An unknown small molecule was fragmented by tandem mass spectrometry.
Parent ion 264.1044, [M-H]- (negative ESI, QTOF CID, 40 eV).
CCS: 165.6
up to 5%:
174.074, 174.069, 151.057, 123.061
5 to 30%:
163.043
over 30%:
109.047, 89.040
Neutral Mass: 265.1114
Precursor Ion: C14H15FNO3-
Fragments: 174.074 C11H9FN-, 109.047 C7H6F-, 89.040 C7H5-
Formula: C14H16FNO3
Rdbe: 7
Smiles: Cc1ccc(C(=O)N(CC(=O)O)CC2CC2)cc1F
